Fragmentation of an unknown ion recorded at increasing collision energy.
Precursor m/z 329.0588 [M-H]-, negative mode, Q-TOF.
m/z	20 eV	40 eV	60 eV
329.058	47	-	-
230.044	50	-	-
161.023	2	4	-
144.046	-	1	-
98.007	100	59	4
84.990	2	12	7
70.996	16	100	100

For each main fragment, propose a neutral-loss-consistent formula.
230.044 C10H7F3NO2-, 98.007 C4H4NS-, 84.990 CF3O-
Based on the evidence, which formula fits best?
C14H13F3N2O2S
Please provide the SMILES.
Cc1ncsc1C(=O)NC(C)c1ccc(OC(F)(F)F)cc1
